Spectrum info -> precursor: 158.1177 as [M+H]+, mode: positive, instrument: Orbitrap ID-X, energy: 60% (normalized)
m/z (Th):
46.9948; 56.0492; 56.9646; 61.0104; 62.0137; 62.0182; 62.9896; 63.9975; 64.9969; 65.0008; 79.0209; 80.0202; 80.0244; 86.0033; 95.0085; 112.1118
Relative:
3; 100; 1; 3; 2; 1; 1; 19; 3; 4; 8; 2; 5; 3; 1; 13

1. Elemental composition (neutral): C8H15NO2
2. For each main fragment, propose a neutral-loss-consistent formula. 112.1118 C7H14N+; 56.0492 C3H6N+
3. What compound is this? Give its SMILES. OC(=O)C1CC(C)(C)CCN1
